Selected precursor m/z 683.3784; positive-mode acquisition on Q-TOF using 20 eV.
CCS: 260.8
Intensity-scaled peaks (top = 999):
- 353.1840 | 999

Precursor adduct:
[2M+Na]+
What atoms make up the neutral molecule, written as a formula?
C19H26N2O3
MS2 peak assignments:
353.1840 C19H26N2NaO3+
